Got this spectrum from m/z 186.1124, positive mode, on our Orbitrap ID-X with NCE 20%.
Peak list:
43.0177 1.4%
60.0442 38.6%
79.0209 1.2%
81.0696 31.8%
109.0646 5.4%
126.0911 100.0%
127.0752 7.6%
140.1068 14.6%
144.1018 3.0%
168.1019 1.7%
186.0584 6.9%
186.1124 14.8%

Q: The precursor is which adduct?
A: [M+H]+
Q: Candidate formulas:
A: C9H15NO3 (-0.4 ppm)
Q: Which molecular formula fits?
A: C9H15NO3
Q: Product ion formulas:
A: 126.0911 C7H12NO+, 81.0696 C6H9+, 60.0442 C2H6NO+
Q: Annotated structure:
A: O=C(O)C1CCC(NC(C)=O)CC1
